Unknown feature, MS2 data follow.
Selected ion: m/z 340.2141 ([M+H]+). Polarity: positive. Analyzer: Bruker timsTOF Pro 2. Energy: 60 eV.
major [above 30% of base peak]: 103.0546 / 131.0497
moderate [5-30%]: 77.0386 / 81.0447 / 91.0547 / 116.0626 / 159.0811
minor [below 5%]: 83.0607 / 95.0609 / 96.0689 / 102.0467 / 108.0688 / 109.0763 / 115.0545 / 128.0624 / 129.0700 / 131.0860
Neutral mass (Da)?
339.2059
Proposed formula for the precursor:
C19H26N5O+
Which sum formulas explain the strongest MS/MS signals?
159.0811 C11H11O+, 131.0497 C9H7O+, 116.0626 C9H8+, 109.0763 C6H9N2+, 103.0546 C8H7+, 91.0547 C7H7+, 81.0447 C4H5N2+, 77.0386 C6H5+
Annotate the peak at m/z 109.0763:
C6H9N2+
What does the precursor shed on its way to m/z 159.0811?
C8H15N5
Notable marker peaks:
91.0547 = benzyl/tropylium, 77.0386 = phenyl
MolecularFormula:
C19H25N5O
Unsaturation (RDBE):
10
Q: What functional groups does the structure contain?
amide; tertiary amine; benzene ring; pyrrolidine
Annotated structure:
CN(C)C1CN(C(=O)c2cccc(C3CCC3)c2)CC1n1ccnn1
